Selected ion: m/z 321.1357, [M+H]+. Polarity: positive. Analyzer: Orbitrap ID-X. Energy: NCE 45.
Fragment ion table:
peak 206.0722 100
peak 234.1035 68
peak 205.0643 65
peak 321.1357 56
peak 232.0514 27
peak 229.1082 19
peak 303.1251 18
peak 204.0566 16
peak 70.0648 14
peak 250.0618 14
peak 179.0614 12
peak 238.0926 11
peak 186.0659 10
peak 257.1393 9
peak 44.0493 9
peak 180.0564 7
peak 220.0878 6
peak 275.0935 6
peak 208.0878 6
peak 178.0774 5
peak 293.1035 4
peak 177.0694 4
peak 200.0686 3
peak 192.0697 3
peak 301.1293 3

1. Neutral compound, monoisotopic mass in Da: 320.1285
2. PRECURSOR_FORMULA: C15H18FN4O3+
3. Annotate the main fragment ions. 303.1251 C15H16FN4O2+; 234.1035 C12H13FN3O+; 232.0514 C11H7FN3O2+; 229.1082 C12H13N4O+; 206.0722 C10H9FN3O+
4. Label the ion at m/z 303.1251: C15H16FN4O2+
5. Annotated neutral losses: H2O (water) to 303.1251
6. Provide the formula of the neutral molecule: C15H17FN4O3
7. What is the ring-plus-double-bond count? 9
8. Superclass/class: Naphthyridines
9. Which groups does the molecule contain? carboxylic acid; secondary amine; aniline nitrogen; pyridine; piperazine; aryl fluoride
10. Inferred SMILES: CCn1cc(C(=O)O)c(=O)c2cc(F)c(N3CCNCC3)nc21
11. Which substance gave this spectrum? enoxacin
